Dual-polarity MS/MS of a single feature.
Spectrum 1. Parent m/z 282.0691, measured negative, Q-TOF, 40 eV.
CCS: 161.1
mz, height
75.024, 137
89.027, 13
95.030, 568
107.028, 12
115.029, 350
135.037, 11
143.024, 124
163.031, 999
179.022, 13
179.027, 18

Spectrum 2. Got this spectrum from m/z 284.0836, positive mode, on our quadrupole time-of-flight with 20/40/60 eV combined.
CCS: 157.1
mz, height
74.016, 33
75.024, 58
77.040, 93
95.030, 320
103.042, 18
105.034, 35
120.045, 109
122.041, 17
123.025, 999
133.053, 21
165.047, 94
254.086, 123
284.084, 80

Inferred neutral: 283.0764 from 282.0691 as [M-H]-, 283.0763 from 284.0836 as [M+H]+
Q: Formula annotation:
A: C15H10FN3O2
Q: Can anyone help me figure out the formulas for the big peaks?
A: from the [M-H]- precursor, 143.024 C8H3N2O-; 115.029 C7H3N2-; 95.030 C6H4F-; 75.024 C6H3-
Q: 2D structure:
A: c1(-c2nonc2NC(=O)c2ccccc2F)ccccc1
